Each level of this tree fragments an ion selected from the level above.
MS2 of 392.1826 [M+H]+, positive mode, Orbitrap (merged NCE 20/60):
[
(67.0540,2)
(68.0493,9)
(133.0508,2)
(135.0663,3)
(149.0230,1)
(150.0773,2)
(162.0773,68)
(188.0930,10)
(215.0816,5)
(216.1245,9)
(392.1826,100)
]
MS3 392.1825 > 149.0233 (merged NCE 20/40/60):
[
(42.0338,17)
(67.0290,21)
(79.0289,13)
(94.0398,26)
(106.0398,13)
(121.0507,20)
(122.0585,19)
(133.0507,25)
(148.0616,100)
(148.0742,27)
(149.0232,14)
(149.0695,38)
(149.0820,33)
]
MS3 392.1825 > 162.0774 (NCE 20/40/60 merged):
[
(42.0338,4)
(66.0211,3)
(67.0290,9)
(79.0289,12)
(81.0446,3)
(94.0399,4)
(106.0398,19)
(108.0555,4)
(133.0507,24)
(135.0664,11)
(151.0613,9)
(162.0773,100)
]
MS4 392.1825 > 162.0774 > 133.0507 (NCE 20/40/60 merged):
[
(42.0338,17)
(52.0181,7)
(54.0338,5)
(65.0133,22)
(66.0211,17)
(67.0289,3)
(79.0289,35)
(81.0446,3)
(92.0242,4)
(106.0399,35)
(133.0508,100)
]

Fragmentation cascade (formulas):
C20H22N7O2+ -(C13H14N2O2)-> C7H8N5+ -(CH3N)-> C6H5N4+
Top-ranked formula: C20H21N7O2
Translate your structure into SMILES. Cn1cnc2ncnc(N3CCC(N4CC(=O)N(c5ccccc5)C4=O)CC3)c21
Any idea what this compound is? 1-[1-(7-methyl-7H-purin-6-yl)piperidin-4-yl]-3-phenylimidazolidine-2,4-dione
